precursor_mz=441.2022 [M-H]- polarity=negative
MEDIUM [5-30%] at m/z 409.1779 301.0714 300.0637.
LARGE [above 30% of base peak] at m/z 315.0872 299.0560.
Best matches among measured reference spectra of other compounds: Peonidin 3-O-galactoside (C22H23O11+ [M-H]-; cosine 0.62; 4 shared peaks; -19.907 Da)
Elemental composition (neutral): C25H26N6O2
Peak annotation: 409.1779 C24H21N6O-; 315.0872 C18H11N4O2-; 301.0714 C17H9N4O2-; 300.0637 C17H8N4O2-; 299.0560 C17H7N4O2-
What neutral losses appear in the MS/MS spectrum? CH4O (methanol) to 409.1779
Name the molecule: Theliatinib
Translate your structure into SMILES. C#Cc1cccc(Nc2ncnc3cc(OC)c(NC(=O)N4CC5CCN(C)C5C4)cc23)c1
Which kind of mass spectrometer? Orbitrap ID-X
CE: NCE 45
